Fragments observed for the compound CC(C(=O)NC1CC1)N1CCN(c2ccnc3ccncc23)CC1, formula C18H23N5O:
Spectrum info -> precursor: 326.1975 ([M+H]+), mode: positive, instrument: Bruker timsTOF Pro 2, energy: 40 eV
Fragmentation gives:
strong (>30%): 158.0718 [C9H8N3+] 172.0877 [C10H10N3+] 241.1454 [C14H17N4+]
medium (5-30%): 84.0808 [C5H10N+] 131.0609 [C8H7N2+] 144.0687 170.0717 [C10H8N3+] 184.0876 [C11H10N3+] 212.1072 213.1127 [C12H13N4+] 215.1289 [C12H15N4+] 326.1973 [C18H24N5O+]
